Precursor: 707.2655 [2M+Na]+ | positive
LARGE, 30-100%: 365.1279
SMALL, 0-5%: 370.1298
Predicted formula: C19H19FN2O3. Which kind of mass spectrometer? Bruker timsTOF Pro 2. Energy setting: 40 eV. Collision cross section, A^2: 249.2.
